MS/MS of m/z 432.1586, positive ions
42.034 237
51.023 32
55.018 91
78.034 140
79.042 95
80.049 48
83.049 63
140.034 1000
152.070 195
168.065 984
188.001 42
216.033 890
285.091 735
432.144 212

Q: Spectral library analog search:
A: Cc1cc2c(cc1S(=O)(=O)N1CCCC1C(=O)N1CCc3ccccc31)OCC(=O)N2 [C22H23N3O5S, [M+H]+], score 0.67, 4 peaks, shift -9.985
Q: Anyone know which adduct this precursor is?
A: [M+H]+
Q: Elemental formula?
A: C21H25N3O5S
Q: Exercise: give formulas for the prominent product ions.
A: 216.033 C8H10NO4S+; 152.070 C8H10NO2+; 79.042 C5H5N+; 78.034 C5H4N+; 42.034 C2H4N+
Q: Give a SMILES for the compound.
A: CCOC(=O)c1cc(S(=O)(=O)N2CCCC2C(=O)N2CCc3ccccc32)cn1C
Q: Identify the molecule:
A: ETHYL 4-{[2-(2,3-DIHYDRO-1H-INDOLE-1-CARBONYL)PYRROLIDIN-1-YL]SULFONYL}-1-METHYL-1H-PYRROLE-2-CARBOXYLATE
Q: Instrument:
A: Orbitrap ID-X, MSn scans merged into one pseudo-MS2
Q: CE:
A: NCE 20/40/45/60 merged
